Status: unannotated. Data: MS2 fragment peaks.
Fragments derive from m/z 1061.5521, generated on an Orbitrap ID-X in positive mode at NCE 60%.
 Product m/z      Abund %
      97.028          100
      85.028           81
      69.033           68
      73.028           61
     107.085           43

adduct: [M+H]+
neutral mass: 1060.5454
formula: C52H84O22
rdbe: 11
class: Lipids and lipid-like molecules > Prenol lipids
smiles: CC1(C=O)CCC23COC4(CCC5C6(C)CCC(OC7OCC(OC8OC(CO)C(O)C(O)C8OC8OCC(O)C(O)C8O)C(O)C7OC7OC(CO)C(O)C(O)C7O)C(C)(C)C6CCC5(C)C4(C)CC2O)C3C1
name: Ardisiacrispin A
main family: Primulaceae
